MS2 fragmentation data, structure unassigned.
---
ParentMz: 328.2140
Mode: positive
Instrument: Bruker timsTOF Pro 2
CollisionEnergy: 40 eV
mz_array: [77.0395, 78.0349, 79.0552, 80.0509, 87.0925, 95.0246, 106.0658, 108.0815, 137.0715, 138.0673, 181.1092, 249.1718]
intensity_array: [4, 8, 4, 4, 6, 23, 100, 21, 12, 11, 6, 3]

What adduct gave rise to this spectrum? [M+H]+. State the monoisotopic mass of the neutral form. 327.2059. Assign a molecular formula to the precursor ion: C18H26N5O+. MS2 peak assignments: 138.0673 C6H8N3O+, 137.0715 C7H9N2O+, 108.0815 C7H10N+, 106.0658 C7H8N+, 95.0246 C4H3N2O+. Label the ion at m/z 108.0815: C7H10N+. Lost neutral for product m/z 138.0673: C12H18N2. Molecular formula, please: C18H25N5O. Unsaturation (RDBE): 9. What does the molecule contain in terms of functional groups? amide, tertiary amine, pyridine, piperazine, pyrazole. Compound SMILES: CC(c1cccnc1)N1CCN(C(=O)c2ccnn2C(C)C)CC1.
